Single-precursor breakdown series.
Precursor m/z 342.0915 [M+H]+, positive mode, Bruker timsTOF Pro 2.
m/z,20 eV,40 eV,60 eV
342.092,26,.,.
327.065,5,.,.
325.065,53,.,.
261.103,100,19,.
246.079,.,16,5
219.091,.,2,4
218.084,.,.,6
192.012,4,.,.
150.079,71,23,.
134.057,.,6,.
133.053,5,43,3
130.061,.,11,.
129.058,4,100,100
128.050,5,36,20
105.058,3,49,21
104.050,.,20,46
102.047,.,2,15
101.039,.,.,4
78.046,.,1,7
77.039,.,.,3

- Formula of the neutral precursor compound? C17H15N3O3S
- Structure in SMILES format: CN(c1ccccc1C(N)=O)S(=O)(=O)c1cccc2ncccc12
